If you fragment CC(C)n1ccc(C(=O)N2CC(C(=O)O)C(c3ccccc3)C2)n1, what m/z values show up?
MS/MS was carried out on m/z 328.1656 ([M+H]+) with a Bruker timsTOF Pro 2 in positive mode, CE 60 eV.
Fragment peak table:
major (over 30%): [205.058 [C10H9N2O3+] 95.024 [C4H3N2O+]]
moderate (5 to 30%): [225.064 204.049 155.061 145.045 116.050 [C8H6N+] 115.055 [C9H7+]]
minor (up to 5%): [224.056 137.071 [C7H9N2O+] 135.061 128.049 [C9H6N+] 125.038 [C10H5+]]
